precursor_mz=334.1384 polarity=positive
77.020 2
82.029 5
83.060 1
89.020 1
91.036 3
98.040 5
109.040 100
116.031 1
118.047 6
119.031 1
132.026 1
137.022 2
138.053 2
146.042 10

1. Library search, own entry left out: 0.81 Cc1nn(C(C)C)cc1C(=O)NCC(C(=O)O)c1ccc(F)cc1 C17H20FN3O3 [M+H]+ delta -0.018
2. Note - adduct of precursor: [M+H]+
3. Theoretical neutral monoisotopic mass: 333.1300
4. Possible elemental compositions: C11H20ClN7O3 (-1.5 ppm), C14H18F3N3O3 (+3.3 ppm), C12H20F5N3S (+3.9 ppm); 52 CHNOPSFCl formulas within 10 ppm
5. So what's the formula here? C14H18F3N3O3
6. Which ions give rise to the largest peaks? 118.047 C5H6F2N+, 109.040 C5H5N2O+, 82.029 C4H4NO+
7. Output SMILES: Cc1c(C(=O)N2CCC(C(=O)O)(C(F)(F)F)C2)cnn1C(C)C
8. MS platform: Bruker timsTOF Pro 2
9. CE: 60 eV
10. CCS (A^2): 173.5
